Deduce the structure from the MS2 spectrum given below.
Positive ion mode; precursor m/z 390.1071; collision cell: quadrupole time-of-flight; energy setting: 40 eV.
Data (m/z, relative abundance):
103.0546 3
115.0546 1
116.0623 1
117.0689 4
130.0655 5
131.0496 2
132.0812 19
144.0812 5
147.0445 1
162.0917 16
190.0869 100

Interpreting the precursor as [M+H]+ gives M = 390.1071 - 1.0073, i.e. 389.0998 Da.
152 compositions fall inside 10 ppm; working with C19H14F3N3O3 (+2.8 ppm; RDBE 13).
Which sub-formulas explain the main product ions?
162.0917 C10H12NO+, loss of C9H3F3N2O2
144.0812 C10H10N+, loss of C9H5F3N2O3
132.0812 C9H10N+, loss of C10H5F3N2O3
130.0655 C9H8N+, loss of C10H7F3N2O3
117.0689 C9H9+, loss of C10H6F3N3O3
Give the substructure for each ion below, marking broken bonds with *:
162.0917 *C(=O)C1CN(*)Cc2ccccc21
144.0812 *CN1Cc2ccccc2C(*)C1
132.0812 *C1CN(*)Cc2ccccc21
130.0655 *C1CN(*)Cc2ccccc21
Best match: O=C(O)C1CN(Cc2nc(-c3cc(F)c(F)c(F)c3)no2)Cc2ccccc21 [C19H14F3N3O3]
